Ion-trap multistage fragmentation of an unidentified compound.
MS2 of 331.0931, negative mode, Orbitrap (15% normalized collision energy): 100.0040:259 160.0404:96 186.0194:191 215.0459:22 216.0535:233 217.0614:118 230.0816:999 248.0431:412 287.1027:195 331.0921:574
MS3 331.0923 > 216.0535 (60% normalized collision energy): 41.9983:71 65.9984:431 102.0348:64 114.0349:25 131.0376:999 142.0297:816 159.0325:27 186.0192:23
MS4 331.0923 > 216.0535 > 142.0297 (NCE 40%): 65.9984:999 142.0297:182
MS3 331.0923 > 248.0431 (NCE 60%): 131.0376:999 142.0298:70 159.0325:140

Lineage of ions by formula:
C16H15N2O6- -(C5H7O3)-> C11H8N2O3- -(C2H4NO2)-> C9H4NO-
C16H15N2O6- -(C5H7O)-> C11H8N2O5-
Which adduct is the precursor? [M-H]-. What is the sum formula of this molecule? C16H16N2O6. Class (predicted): Amino acids, peptides, and analogues. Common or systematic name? Desidustat. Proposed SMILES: O=C(O)CNC(=O)c1c(O)c2ccccc2n(OCC2CC2)c1=O.
